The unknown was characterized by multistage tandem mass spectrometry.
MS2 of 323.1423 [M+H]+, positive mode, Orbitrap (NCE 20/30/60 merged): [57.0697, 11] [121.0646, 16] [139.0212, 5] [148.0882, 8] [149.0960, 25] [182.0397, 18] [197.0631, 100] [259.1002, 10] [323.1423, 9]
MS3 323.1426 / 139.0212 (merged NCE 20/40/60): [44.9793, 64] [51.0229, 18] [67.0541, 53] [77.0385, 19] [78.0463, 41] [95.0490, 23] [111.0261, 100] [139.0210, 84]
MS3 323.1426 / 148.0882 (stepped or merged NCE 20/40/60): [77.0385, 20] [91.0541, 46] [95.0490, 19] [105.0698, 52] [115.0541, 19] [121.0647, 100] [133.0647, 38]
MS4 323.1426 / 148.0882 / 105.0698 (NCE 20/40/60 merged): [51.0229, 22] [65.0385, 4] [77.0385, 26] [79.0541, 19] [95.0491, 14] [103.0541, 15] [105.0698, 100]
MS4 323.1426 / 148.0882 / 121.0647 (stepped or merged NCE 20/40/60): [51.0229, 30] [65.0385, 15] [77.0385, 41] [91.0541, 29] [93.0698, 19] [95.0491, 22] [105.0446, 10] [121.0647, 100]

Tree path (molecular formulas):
C16H23N2O3S+, minus C9H16N2O2 gives C7H7OS+
C16H23N2O3S+, minus C6H11N2O2S gives C10H12O+, minus C2H3O gives C8H9+
C16H23N2O3S+, minus C6H11N2O2S gives C10H12O+, minus C2H3 gives C8H9O+
Provide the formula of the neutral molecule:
C16H22N2O3S
Tentative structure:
CCOc1ccc(C(C)(C)C)cc1S(=O)(=O)n1ccc(C)n1
